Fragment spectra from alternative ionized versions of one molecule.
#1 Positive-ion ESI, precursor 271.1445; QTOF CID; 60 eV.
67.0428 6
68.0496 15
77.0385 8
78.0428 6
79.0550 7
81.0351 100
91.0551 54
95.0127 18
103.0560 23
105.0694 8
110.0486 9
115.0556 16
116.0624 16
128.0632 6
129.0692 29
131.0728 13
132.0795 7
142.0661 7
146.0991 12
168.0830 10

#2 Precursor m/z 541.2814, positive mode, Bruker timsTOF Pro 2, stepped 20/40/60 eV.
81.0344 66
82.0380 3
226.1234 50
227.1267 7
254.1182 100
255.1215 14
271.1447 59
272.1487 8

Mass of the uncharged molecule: 270.1372 from 271.1445 as [M+H]+, 270.1371 from 541.2814 as [2M+H]+.
1. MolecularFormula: C16H18N2O2
2. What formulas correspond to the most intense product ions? from the [2M+H]+ precursor, 271.1447 C16H19N2O2+, 254.1182 C16H16NO2+, 226.1234 C15H16NO+, 81.0344 C5H5O+
3. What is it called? 1-[5-(1-methyl-1,2,3,4-tetrahydroisoquinoline-2-carbonyl)furan-2-yl]methanamine
4. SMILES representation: CC1c2ccccc2CCN1C(=O)c1ccc(CN)o1
